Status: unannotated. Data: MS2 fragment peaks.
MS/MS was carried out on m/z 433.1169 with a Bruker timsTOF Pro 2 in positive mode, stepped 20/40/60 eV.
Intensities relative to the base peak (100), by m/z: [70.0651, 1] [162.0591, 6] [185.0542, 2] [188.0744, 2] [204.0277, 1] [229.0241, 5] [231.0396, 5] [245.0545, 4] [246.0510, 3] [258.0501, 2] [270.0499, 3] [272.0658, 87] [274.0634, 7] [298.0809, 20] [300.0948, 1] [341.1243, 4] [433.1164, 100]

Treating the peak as [M+H]+ leaves a neutral of 433.1169 - 1.0073 = 432.1096 Da.
formula_candidates=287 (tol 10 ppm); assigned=C20H21FN4O2S2; error=+1.5 ppm; rdbe=12
Assigned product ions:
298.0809 C16H13FN3S+, loss of C4H9NO2S
272.0658 C14H11FN3S+, loss of C6H11NO2S
231.0396 C12H8FN2S+, loss of C8H14N2O2S
229.0241 C12H6FN2S+, loss of C8H16N2O2S
162.0591 C6H12NO2S+, loss of C14H10FN3S
These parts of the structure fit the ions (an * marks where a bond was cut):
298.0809 *CCN(CC*)c1ncnc2scc(-c3ccc(F)cc3)c12
231.0396 *c1ncnc2scc(-c3ccc(F)cc3)c12
229.0241 *c1ncnc2scc(-c3ccc(F)cc3)c12
Thus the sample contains 3-{4-[5-(4-fluorophenyl)thieno[2,3-d]pyrimidin-4-yl]piperazin-1-yl}-1lambda6-thiolane-1,1-dione (C20H21FN4O2S2), drawn as O=S1(=O)CCC(N2CCN(c3ncnc4scc(-c5ccc(F)cc5)c34)CC2)C1.
